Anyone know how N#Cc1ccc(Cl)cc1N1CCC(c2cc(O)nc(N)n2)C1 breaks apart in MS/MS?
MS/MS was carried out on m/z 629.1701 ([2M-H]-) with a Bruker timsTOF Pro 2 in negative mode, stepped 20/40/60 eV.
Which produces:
314.0809 999 C15H13ClN5O-
272.0591 103 C14H11ClN3O-
271.0758 28 C14H12ClN4-
151.0071 31 C7H4ClN2-
Collision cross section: 273.2
